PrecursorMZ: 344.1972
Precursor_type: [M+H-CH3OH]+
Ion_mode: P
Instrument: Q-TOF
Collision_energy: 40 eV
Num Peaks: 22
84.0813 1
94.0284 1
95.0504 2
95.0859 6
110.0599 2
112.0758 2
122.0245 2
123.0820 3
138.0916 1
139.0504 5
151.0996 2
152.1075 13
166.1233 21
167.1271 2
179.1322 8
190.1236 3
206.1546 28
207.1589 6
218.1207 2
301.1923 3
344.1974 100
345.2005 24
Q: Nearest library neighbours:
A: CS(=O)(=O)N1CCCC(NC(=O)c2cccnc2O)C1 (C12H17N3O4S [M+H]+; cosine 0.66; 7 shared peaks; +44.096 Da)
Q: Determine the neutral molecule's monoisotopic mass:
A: 375.2158
Q: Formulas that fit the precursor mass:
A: C20H29N3O4 (+0.9 ppm), C13H26F5N7 (-2.3 ppm), C19H34ClNO4 (-4.0 ppm), C13H26FN9O3 (+5.0 ppm), C20H30ClN5 (-7.6 ppm); 40 CHNOPSFCl formulas within 10 ppm
Q: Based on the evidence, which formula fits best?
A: C20H29N3O4
Q: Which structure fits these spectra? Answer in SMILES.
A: COCCC1(C(=O)N2CCC(Oc3ccnc(C(N)=O)c3)CC2)CCCC1
Q: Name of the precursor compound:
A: 4-({1-[1-(2-methoxyethyl)cyclopentanecarbonyl]piperidin-4-yl}oxy)pyridine-2-carboxamide
